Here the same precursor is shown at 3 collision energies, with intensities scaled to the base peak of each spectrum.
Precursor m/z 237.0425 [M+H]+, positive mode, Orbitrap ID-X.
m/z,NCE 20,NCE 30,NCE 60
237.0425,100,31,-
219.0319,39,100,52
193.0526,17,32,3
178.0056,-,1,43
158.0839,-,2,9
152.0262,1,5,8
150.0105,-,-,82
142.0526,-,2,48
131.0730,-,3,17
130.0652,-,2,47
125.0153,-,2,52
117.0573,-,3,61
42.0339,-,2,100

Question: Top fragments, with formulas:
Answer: 219.0319 C11H8ClN2O+; 193.0526 C10H10ClN2+; 142.0526 C9H6N2+; 125.0153 C7H6Cl+
Question: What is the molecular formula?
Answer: C11H9ClN2O2
Question: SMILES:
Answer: Cn1cc(C(=O)O)c(-c2ccccc2Cl)n1
Question: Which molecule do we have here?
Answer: 3-(2-chlorophenyl)-1-methyl-1H-pyrazole-4-carboxylic acid
